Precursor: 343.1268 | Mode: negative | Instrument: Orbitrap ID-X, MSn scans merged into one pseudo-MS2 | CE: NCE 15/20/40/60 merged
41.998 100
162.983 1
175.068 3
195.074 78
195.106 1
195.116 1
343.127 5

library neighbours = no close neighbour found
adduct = [M-H]-
neutral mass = 344.1348
candidate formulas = C14H30ClO3PS (-0.3 ppm), C12H18F2N8S (-0.7 ppm), C22H20N2S (-1.9 ppm), C16H19F3N2O3 (-2.0 ppm), C9H19F3N8OS (-4.0 ppm); 36 CHNOPSFCl formulas within 5 ppm
formula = C16H19F3N2O3
precursor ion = C16H18F3N2O3-
smiles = O=C(O)C(CNC(=O)N1CCC(C(F)(F)F)CC1)c1ccccc1
